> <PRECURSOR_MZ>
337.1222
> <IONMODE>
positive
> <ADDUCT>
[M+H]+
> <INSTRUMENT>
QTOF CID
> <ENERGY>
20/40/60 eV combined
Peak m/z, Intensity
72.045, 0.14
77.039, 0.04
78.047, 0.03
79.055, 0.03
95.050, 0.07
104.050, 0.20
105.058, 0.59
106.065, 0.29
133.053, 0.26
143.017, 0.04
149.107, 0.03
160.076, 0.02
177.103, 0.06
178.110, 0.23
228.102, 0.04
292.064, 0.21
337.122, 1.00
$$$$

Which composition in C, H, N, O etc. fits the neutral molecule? C16H20N2O4S
Propose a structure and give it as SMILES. Cc1cc(S(=O)(=O)Nc2cc(C(=O)N(C)C)ccc2C)c(C)o1
